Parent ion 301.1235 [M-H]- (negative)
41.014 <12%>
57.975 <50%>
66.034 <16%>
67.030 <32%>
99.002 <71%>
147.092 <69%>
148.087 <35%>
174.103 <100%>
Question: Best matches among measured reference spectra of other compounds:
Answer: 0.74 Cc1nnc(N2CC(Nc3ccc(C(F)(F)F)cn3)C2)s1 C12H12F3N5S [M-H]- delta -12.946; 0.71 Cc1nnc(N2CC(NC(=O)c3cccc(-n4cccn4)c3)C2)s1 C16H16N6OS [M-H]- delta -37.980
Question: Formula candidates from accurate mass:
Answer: C13H20ClFN4O (-0.6 ppm), C13H19F5O2 (+0.8 ppm), C14H18N6S (-1.9 ppm), C8H17F3N6O3 (-2.1 ppm); 19 CHNOPSFCl formulas within 5 ppm
Question: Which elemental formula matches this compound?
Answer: C14H18N6S
Question: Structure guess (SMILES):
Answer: Cc1cc(NC2CN(c3nnc(C)s3)C2)nc(C2CC2)n1
Question: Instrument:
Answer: Orbitrap ID-X
Question: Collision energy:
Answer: 60% (normalized)
